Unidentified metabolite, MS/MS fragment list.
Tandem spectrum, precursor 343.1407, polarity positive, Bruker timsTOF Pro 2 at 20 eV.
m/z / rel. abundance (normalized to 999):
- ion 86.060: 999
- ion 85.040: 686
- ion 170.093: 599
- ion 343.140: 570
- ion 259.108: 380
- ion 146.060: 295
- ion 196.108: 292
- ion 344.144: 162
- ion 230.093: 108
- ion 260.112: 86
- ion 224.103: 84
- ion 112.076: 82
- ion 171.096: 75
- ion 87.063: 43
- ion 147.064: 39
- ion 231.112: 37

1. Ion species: [M+H]+
2. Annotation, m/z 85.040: C3H5N2O+
3. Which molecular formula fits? C17H18N4O4
4. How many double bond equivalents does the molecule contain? 11
5. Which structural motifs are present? amide, nitrile, benzene ring, morpholine
6. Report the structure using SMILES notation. Cc1nnc(C2COCCN2C(=O)C(C)Oc2cccc(C#N)c2)o1
